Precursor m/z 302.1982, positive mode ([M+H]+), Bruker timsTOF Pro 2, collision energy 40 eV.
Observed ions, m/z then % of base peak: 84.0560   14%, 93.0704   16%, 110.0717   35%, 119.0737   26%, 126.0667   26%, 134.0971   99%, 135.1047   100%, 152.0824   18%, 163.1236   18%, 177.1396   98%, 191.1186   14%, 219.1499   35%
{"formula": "C16H23N5O", "smiles": "n1(C)cnnc1C1CN(Cc2cccc(C(C)C)n2)CCO1"}
